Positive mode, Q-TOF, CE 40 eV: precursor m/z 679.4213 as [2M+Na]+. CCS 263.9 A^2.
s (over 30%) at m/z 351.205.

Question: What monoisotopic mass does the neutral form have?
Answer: 328.2151
Question: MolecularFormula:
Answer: C20H28N2O2
Question: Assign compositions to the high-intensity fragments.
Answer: 351.205 C20H28N2NaO2+
